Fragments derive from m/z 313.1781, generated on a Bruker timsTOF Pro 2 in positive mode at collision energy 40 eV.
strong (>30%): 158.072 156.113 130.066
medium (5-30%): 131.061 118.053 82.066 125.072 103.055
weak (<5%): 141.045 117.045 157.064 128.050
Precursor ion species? [M+H]+
Neutral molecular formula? C16H20N6O
Structure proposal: CN1C(=O)NC2CN(Cc3c[nH]nc3-c3cccnc3)CCC21
